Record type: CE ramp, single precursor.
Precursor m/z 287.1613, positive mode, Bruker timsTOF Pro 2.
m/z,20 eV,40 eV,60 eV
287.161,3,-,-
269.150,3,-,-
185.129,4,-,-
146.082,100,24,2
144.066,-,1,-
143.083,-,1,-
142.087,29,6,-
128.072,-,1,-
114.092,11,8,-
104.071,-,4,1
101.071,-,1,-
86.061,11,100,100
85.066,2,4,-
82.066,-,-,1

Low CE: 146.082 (C6H12NO3+) most intense. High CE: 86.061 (C4H8NO+) most intense.
1. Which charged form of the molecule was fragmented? [M+H]+
2. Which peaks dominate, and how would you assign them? 146.082 C6H12NO3+, 142.087 C7H12NO2+, 114.092 C6H12NO+, 86.061 C4H8NO+
3. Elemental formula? C13H22N2O5
4. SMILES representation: CC(C)(C)C(=O)NCC(=O)N1CCOCC1CC(=O)O
